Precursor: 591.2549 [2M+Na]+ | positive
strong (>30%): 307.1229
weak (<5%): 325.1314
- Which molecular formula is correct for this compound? C17H17FN2O
- Instrument: Bruker timsTOF Pro 2
- CE: 40 eV
- CCS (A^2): 241.0
